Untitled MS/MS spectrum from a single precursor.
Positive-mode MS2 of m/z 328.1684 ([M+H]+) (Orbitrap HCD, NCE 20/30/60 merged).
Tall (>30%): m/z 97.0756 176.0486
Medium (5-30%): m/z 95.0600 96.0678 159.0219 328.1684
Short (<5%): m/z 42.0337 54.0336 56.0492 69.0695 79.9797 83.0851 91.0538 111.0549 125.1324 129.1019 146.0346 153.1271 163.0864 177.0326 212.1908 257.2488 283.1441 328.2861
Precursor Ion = C15H26N3O3S+
Formula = C15H25N3O3S
Rdbe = 5
Smiles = Cc1nn(C)cc1S(=O)(=O)NC(=O)CC1CCC(C)(C)CC1
